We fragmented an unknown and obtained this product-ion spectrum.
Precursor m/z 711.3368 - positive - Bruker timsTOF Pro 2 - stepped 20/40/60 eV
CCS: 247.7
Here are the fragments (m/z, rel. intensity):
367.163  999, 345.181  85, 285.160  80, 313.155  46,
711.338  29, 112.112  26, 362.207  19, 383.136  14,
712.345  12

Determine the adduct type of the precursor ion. [2M+Na]+
Molecular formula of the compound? C19H24N2O4
Title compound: methyl 1-[2-(2-oxo-2,3-dihydro-1H-indol-3-yl)acetamido]cycloheptane-1-carboxylate
Please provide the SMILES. COC(=O)C1(NC(=O)CC2C(=O)Nc3ccccc32)CCCCCC1
